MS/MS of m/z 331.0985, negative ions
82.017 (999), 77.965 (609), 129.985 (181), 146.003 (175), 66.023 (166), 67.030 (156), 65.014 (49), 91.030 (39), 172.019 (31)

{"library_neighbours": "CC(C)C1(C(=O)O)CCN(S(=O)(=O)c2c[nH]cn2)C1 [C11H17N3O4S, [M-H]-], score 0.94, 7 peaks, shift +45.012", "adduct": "[M-H]-", "neutral_mass": "332.1055", "formula": "C14H16N6O2S", "fragments": "146.003 C3H4N3O2S-; 77.965 NO2S-; 67.030 C3H3N2-; 66.023 C3H2N2-; 65.014 C3HN2-", "groups": "sulfonamide; pyridine; piperidine; imidazole", "smiles": "O=S(=O)(c1c[nH]cn1)N1CCCC(c2nnc3ccccn23)C1", "name": "1-(1H-imidazole-4-sulfonyl)-3-{[1,2,4]triazolo[4,3-a]pyridin-3-yl}piperidine", "instrument": "Bruker timsTOF Pro 2", "collision_energy": "60 eV", "ccs": "170.8"}
